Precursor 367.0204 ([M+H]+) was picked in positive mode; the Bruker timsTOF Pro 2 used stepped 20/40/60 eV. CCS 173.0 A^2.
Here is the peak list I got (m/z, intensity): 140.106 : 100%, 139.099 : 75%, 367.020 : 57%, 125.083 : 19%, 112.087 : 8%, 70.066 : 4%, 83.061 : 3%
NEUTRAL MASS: 366.0120
CANDIDATE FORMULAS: C15H14ClF3OS2 (+1.2 ppm), C12H13Cl2FN4O2S (+3.0 ppm), C15H8F6O2S (-4.9 ppm), C15H5F3N2O6 (+8.6 ppm); 172 CHNOPSFCl formulas within 10 ppm
FORMULA: C12H13Cl2FN4O2S
FRAGMENTS: 112.087 C5H10N3+
SMILES: c1(C(C)C)nc(NS(=O)(=O)c2c(Cl)cc(F)cc2Cl)n(C)n1
